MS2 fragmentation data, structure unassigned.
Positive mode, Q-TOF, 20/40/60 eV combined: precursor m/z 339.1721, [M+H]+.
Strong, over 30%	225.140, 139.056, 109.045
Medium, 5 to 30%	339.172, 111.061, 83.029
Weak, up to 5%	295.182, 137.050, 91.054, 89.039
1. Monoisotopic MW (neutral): 338.1642
2. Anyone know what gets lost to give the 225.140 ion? C5H6O3
3. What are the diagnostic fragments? 109.045 = fluorobenzyl; 91.054 = benzyl/tropylium
4. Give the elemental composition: C17H23FN2O4
5. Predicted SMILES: CCC(C(=O)O)C(=O)N1CCN(Cc2cc(F)ccc2OC)CC1
6. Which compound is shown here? 2-{4-[(5-fluoro-2-methoxyphenyl)methyl]piperazine-1-carbonyl}butanoic acid
